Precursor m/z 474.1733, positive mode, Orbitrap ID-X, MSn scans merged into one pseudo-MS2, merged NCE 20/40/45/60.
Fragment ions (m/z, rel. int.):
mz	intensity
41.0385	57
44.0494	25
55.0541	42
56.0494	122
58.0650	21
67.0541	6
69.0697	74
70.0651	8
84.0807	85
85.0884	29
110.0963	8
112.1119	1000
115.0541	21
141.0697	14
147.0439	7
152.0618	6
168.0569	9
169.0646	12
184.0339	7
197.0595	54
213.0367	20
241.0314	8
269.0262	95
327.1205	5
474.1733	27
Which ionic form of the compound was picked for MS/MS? [M+H]+
Formula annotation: C28H27NO4S
SMILES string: c1cc(OCCN2CCCCC2)ccc1C(=O)c1c(-c2ccc(O)cc2)sc2cc(O)ccc12
Known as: raloxifene
